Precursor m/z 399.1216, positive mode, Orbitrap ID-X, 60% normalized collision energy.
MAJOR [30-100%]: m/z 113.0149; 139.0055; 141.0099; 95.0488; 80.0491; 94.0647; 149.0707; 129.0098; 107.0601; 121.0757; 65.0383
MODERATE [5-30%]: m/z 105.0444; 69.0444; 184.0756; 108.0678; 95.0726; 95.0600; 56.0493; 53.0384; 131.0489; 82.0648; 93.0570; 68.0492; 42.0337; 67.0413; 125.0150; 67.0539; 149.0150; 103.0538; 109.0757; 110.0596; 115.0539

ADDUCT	[M+H]+
FORMULA	C20H19ClN4O3
SMILES	O=C(COc1ccc(Cl)cc1)N1CC(n2cc(COc3ccccc3)nn2)C1
